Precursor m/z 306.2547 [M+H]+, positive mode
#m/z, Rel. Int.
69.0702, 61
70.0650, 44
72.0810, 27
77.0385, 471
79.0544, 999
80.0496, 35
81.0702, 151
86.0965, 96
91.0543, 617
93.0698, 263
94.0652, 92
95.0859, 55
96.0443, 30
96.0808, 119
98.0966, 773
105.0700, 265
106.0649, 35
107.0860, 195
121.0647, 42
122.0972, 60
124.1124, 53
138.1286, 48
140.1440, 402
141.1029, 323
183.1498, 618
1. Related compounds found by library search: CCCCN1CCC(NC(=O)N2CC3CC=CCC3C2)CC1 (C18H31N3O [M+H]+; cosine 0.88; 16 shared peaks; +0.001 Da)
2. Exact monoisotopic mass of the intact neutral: 305.2467
3. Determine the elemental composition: C18H31N3O
4. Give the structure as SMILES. CCCN1CCC(CNC(=O)N2CC3CC=CCC3C2)CC1
5. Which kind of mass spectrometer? Bruker timsTOF Pro 2
6. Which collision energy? 60 eV
7. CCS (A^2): 177.7
